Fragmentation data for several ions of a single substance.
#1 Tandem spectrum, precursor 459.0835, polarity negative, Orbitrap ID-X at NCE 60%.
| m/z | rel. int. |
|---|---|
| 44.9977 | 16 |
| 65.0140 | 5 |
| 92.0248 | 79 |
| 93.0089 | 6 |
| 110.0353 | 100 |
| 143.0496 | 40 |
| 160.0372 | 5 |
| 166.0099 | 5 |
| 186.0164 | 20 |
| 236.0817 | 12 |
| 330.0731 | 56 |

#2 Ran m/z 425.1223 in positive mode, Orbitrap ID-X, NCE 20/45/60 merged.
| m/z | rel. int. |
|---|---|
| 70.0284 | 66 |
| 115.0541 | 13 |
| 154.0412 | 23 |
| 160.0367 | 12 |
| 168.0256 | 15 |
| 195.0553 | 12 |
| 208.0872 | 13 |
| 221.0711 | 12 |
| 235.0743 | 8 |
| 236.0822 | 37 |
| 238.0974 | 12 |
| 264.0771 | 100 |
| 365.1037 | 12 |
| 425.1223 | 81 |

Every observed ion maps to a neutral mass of 424.1141 from 459.0835 as [M+Cl]-; 424.1150 from 425.1223 as [M+H]+.
{"formula": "C22H15F3N4O2", "fragments": "from the [M+Cl]- precursor, 160.0372 C7H5F3N-; 143.0496 C10H7O-; 110.0353 C4H4N3O-; 93.0089 C4HN2O-; 92.0248 C4H2N3-", "smiles": "Nc1nccc(Oc2ccc3c(C(=O)Nc4cccc(C(F)(F)F)c4)cccc3c2)n1"}
